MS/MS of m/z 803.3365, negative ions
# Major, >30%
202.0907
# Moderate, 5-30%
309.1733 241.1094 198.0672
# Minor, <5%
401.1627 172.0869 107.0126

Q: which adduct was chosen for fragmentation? [2M-H]-. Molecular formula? C20H26N4O3S. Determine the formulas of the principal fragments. 241.1094 C13H13N4O-, 202.0907 C9H16NO2S-, 198.0672 C11H8N3O-. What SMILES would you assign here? O=C(Nc1cnn(Cc2ccccc2)c1)N1CCS(=O)(=O)C2(CCCCC2)C1. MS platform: Bruker timsTOF Pro 2. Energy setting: 60 eV. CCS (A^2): 269.6.
